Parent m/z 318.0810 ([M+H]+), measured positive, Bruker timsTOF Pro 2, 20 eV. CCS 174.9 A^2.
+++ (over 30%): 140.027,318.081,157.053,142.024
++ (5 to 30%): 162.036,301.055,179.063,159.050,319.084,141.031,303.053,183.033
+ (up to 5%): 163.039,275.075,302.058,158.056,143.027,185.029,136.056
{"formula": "C16H13ClFN3O", "precursor_ion": "C16H14ClFN3O+", "rdbe": "11", "groups": "amide, benzene ring, pyridine, indole, aryl fluoride, aryl chloride", "smiles": "CC(NC(=O)c1cc2c(F)cccc2[nH]1)c1ccc(Cl)cn1"}
